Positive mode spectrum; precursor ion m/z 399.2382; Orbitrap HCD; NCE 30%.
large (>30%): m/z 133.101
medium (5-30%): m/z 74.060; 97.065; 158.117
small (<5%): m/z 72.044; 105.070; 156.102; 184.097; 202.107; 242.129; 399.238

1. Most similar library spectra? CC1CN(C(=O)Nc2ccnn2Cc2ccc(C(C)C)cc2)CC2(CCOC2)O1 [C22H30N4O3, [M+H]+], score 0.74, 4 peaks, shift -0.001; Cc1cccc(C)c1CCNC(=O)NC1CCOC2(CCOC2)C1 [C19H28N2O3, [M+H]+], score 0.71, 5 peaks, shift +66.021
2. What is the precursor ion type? [M+H]+
3. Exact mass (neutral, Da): 398.2318
4. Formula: C22H30N4O3
5. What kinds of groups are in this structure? urea; benzene ring; morpholine; pyrazole
6. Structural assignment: CC(C)c1ccc(Cn2nccc2NC(=O)N2CCOC3(CCCOC3)C2)cc1
